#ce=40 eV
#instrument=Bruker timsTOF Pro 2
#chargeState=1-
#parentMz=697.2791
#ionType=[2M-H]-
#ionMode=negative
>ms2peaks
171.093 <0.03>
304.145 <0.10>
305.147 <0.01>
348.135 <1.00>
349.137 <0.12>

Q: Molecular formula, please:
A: C20H19N3O3
Q: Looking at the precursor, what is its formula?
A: C40H37N6O6-
Q: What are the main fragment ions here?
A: 348.135 C20H18N3O3-, 304.145 C19H18N3O-, 171.093 C11H11N2-
Q: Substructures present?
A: carboxylic acid, amide, benzene ring, pyrazole
Q: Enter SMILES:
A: n1cc(C(=O)NCc2cccc(C(=O)O)c2)c(C)n1Cc1ccccc1
Q: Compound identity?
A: 3-{[(1-benzyl-5-methyl-1H-pyrazol-4-yl)formamido]methyl}benzoic acid
